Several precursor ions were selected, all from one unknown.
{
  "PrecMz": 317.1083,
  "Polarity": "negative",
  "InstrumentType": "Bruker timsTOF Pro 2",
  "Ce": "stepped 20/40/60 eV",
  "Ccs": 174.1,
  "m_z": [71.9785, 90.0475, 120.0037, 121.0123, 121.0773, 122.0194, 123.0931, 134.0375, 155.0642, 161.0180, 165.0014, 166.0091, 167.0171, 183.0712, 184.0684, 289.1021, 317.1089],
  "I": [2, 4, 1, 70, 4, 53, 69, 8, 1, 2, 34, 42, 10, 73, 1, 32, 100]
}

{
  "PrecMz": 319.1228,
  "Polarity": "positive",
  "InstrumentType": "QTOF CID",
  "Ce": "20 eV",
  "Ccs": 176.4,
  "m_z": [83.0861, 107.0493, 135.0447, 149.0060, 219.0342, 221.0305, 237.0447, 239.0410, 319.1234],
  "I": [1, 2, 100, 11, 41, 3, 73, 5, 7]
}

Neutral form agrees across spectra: 318.1156 from 317.1083 as [M-H]-, 318.1155 from 319.1228 as [M+H]+.
1. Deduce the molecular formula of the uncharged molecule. C15H18N4O2S
2. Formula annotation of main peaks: from the [M+H]+ precursor, 237.0447 C9H9N4O2S+, 219.0342 C9H7N4OS+, 149.0060 C8H5OS+, 135.0447 C8H7O2+
3. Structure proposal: O=C(O)c1ccc(CSc2nnnn2C2CCCCC2)cc1
